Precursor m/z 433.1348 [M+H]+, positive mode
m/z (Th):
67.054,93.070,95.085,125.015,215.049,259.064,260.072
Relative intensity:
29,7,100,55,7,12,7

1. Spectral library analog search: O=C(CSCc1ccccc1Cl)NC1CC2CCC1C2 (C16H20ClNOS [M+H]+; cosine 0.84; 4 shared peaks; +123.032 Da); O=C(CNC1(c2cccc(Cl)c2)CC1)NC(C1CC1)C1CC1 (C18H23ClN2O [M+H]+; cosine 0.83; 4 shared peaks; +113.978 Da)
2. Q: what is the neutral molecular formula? C22H25ClN2O3S
3. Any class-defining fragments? 125.015 = chlorobenzyl
4. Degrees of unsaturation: 11
5. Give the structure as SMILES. CS(=O)(=O)N(Cc1ccccc1Cl)c1ccc(C(=O)NC2CC3CCC2C3)cc1
6. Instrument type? Orbitrap ID-X
7. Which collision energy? 60% (normalized)
